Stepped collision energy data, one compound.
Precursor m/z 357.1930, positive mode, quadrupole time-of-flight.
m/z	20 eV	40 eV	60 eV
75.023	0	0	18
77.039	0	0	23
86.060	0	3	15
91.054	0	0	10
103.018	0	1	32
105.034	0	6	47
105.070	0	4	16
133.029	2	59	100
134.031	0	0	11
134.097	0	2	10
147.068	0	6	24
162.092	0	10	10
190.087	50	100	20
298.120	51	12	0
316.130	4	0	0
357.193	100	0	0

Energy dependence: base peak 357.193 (C19H25N4O3+) at low CE -> 133.029 (C8H5O2+) at high CE.
{"adduct": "[M+H]+", "fragments": "298.120 C16H16N3O3+, 190.087 C11H12NO2+, 162.092 C10H12NO+, 134.097 C9H12N+, 133.029 C8H5O2+, 105.034 C7H5O+, 103.018 C7H3O+, 91.054 C7H7+", "formula": "C19H24N4O3", "smiles": "CCN(C)C(=O)c1cccc(C(=O)N2CCC(c3nc(C)no3)CC2)c1"}
